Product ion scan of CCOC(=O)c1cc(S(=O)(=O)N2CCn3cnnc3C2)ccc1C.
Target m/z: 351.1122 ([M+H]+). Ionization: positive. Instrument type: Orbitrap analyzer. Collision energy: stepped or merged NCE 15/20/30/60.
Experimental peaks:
42.034 = 9 C2H4N+
54.034 = 2 C3H4N+
70.040 = 13 C2H4N3+
79.054 = 3
82.040 = 3 C3H4N3+
91.054 = 5 C7H7+
96.055 = 23 C4H6N3+
97.063 = 28 C4H7N3+
109.051 = 2 C4H5N4+
119.049 = 11 C8H7O+
123.066 = 88 C5H7N4+
124.074 = 5 C5H8N4+
135.044 = 5 C8H7O2+
305.070 = 14 C13H13N4O3S+
323.081 = 10 C13H15N4O4S+
351.112 = 100 C15H19N4O4S+
